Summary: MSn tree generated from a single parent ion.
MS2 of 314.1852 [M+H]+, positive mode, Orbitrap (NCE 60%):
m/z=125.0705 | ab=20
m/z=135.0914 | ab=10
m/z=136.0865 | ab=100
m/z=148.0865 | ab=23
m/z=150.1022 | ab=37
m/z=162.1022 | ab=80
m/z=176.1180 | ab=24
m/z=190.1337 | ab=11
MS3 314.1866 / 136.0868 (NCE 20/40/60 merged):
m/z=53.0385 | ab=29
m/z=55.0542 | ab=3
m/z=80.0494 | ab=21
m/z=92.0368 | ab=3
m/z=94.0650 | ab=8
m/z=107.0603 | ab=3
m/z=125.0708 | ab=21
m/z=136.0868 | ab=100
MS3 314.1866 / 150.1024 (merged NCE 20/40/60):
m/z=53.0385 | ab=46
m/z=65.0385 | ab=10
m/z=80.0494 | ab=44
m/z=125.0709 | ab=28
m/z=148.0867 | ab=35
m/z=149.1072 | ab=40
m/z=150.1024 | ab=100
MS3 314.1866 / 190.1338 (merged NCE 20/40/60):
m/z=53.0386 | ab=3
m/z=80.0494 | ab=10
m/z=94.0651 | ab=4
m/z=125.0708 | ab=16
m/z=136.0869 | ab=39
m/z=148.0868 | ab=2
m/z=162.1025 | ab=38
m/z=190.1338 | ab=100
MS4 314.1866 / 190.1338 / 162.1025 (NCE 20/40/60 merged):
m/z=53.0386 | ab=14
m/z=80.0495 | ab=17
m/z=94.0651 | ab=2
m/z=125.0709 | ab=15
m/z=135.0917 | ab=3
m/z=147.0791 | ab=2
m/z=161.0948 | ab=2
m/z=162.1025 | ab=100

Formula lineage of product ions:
C18H24N3O2+, minus C11H14O2 gives C7H10N3+
C18H24N3O2+, minus C10H12O2 gives C8H12N3+
C18H24N3O2+, minus C7H8O2 gives C11H16N3+, minus C2H4 gives C9H12N3+
Q: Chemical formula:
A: C18H23N3O2
Q: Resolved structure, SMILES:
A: COc1ccc(OC2CCN(c3ncc(C)c(C)n3)CC2)cc1
